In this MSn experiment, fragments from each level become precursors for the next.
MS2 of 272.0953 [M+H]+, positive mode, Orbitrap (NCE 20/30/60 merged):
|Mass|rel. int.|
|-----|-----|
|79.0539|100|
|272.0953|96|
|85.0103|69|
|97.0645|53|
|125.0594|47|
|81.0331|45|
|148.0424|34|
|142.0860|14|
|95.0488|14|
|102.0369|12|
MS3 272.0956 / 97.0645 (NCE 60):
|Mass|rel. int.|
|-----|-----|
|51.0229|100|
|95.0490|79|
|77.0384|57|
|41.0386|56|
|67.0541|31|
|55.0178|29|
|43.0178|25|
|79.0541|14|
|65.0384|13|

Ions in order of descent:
C12H18NO4S+, minus C6H9NO3S gives C6H9O+
formula	C12H17NO4S
smiles	O=C(O)C1CC(NC(=O)C2CC3CCC2O3)CS1
